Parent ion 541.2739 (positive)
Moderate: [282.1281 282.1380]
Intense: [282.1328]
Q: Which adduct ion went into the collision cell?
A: [2M+Na]+
Q: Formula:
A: C13H17N5O
Q: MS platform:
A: Bruker timsTOF Pro 2
Q: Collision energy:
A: 20 eV
Q: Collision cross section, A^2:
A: 243.2
